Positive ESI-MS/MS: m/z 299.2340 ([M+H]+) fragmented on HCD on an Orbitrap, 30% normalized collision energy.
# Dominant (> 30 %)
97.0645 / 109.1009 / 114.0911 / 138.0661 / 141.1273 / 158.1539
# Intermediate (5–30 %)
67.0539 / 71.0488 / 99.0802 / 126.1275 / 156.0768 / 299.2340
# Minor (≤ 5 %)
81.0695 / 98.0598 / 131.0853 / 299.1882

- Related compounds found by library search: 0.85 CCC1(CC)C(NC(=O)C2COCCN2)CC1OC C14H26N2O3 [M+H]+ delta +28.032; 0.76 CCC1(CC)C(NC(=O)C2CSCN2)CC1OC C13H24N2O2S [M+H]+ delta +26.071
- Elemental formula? C16H30N2O3
- Interpreted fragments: 158.1539 C9H20NO+; 114.0911 C6H12NO+; 109.1009 C8H13+
- Structural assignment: CCC1(CC)C(NC(=O)C(N)C2CCOCC2)CC1OC
